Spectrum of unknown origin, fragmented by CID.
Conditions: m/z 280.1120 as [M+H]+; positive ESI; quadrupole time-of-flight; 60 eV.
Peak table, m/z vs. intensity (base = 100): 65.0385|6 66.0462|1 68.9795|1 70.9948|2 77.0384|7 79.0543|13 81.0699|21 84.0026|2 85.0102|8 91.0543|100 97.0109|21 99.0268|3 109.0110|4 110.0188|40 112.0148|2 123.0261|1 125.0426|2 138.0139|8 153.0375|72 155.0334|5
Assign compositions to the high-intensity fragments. 153.0375 C8H9OS+; 110.0188 C6H6S+; 109.0110 C6H5S+; 97.0109 C5H5S+
m/z 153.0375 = C8H9OS+
Which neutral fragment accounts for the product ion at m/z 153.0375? C5H9N3O
Formula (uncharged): C13H17N3O2S
Connectivity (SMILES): CCc1cc(C(=O)NCCc2nc(C)no2)sc1C
